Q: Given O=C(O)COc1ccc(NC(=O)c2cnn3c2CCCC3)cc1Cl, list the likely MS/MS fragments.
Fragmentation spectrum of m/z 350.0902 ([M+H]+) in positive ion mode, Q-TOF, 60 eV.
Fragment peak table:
strong (>30%): 149.071 [C8H9N2O+] 122.084 [C7H10N2+]
medium (5-30%): 121.040 [C6H5N2O+] 121.077 [C7H9N2+] 81.047 [C4H5N2+] 94.066 142.006 [C6H5ClNO+]
weak (<5%): 94.053 [C5H6N2+] 108.032 80.050
CCS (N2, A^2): 187.2
